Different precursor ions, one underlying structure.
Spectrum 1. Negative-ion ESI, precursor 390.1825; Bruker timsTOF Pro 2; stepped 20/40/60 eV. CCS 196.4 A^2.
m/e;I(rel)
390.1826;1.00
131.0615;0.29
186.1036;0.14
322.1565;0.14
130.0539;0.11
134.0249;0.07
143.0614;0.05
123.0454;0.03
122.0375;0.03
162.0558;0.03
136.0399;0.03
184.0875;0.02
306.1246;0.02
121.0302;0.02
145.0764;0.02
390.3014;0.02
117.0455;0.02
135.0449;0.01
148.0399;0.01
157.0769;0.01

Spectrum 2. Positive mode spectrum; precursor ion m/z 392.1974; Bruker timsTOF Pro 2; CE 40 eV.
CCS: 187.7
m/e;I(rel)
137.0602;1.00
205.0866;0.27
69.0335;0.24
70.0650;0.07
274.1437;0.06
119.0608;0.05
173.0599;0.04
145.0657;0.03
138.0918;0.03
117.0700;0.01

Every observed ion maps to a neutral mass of 391.1898 from 390.1825 as [M-H]-, 391.1901 from 392.1974 as [M+H]+.
What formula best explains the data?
C23H25N3O3
Determine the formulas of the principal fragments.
from the [M-H]- precursor, 322.1565 C19H20N3O2-, 186.1036 C11H12N3-, 143.0614 C9H7N2-, 131.0615 C8H7N2-, 130.0539 C8H6N2-
State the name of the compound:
4-{[2-(1H-1,3-benzodiazol-2-yl)pyrrolidin-1-yl]methyl}-2-methoxyphenyl cyclopropanecarboxylate
Structure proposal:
COc1cc(CN2CCCC2c2nc3ccccc3[nH]2)ccc1OC(=O)C1CC1
